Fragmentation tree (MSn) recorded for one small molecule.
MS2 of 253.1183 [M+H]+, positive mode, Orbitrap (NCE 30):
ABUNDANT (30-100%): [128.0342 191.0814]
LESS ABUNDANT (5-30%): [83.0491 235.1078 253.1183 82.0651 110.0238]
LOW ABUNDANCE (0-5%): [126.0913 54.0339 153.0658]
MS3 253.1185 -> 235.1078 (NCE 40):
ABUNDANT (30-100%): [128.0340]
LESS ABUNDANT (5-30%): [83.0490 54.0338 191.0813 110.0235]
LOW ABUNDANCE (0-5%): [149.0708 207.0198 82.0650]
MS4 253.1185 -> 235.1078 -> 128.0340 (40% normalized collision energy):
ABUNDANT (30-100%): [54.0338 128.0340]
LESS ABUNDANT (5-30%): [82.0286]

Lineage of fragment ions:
C12H17N2O4+ -(H2O)-> C12H15N2O3+
Q: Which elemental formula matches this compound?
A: C12H16N2O4
Q: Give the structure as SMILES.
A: Cc1nc(C(=O)N2CCC(CC(=O)O)CC2)co1
